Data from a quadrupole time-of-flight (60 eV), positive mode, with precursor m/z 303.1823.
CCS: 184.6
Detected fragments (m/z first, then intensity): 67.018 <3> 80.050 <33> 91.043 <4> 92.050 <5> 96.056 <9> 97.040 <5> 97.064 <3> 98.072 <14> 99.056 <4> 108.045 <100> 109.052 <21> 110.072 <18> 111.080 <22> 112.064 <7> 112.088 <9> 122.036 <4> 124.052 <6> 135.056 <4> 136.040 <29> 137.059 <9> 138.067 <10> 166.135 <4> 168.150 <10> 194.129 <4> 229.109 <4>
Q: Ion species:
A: [M+H]+
Q: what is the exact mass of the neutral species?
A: 302.1743
Q: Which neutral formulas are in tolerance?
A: C13H23FN4O3 (-1.3 ppm), C16H22N4O2 (+2.5 ppm), C16H30OS2 (+4.0 ppm), C11H22F4N4O (+6.8 ppm); 16 CHNOPSFCl formulas within 10 ppm
Q: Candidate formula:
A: C16H22N4O2
Q: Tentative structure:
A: Cc1cc(C(=O)Nc2cc(CC(C)(C)C)nn2C)cc(O)n1
